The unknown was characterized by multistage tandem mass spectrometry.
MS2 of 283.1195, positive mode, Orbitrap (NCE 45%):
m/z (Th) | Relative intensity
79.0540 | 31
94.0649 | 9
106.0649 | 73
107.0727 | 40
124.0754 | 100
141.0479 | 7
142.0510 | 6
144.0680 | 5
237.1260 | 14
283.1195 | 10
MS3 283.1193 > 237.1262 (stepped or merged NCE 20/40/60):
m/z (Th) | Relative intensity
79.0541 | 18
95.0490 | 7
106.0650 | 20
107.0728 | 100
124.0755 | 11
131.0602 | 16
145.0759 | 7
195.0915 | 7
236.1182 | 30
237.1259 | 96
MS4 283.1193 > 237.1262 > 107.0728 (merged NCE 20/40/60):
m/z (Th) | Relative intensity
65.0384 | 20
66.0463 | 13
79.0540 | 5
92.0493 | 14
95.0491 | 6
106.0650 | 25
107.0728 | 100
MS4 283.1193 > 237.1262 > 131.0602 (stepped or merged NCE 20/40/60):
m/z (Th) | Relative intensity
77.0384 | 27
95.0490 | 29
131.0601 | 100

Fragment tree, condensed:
C15H15N4O2+ -(NO2)-> C15H15N3+ -(C8H6N2)-> C7H9N+
C15H15N4O2+ -(NO2)-> C15H15N3+ -(C7H8N)-> C8H7N2+
- Anyone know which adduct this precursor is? [M+H]+
- What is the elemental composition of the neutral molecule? C15H14N4O2
- Annotated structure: Cc1cccc(Cn2nc(C)c3c([N+](=O)[O-])cccc32)n1
